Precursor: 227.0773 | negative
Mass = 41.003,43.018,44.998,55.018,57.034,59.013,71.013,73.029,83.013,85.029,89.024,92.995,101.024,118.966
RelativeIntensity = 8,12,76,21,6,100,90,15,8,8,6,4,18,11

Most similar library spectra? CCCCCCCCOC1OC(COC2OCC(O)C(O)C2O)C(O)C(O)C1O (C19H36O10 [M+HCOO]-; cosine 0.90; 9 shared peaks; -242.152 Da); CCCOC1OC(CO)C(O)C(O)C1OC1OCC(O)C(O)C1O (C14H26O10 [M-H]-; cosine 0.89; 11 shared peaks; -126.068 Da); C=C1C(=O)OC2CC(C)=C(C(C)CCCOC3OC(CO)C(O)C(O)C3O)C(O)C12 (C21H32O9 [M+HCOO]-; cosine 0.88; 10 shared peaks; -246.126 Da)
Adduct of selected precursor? [M+HCOO]-
Anyone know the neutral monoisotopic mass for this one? 182.0790
Formulas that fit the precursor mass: C6H14O6 (+0.3 ppm)
Molecular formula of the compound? C6H14O6
Predicted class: Organic oxygen compounds > Organooxygen compounds > Carbohydrates and carbohydrate conjugates
NP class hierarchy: Carbohydrates / Saccharides
Propose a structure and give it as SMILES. OCC(O)C(O)C(O)C(O)CO
Organisms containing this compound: Theonella swinhoei, Aronia melanocarpa, Schefflera bodinieri, Escherichia coli and 86 more
Instrument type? Orbitrap ID-X
CE: 60% (normalized)
